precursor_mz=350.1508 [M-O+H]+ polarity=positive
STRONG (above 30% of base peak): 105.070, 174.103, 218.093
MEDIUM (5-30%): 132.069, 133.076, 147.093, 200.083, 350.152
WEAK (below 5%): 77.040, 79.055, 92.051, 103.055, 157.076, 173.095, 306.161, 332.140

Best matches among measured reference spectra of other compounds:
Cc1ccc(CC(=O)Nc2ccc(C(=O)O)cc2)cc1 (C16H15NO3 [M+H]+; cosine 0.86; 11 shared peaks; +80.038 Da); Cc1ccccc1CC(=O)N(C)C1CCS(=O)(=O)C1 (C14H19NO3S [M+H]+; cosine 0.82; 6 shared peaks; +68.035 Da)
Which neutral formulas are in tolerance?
C20H19N3O4 (+2.4 ppm), C15H20ClN7O2 (+4.8 ppm), C11H25ClFN3O7 (+5.3 ppm); 84 CHNOPSFCl formulas within 10 ppm
Formula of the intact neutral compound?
C20H19N3O4
Are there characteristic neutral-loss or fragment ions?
77.040 = phenyl
What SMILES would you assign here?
c1(NC(=O)C2(c3ccccc3)CCOCC2)ccc(-c2noc(=O)[nH]2)cc1
Instrument:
Bruker timsTOF Pro 2
Collision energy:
40 eV
CCS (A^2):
194.0
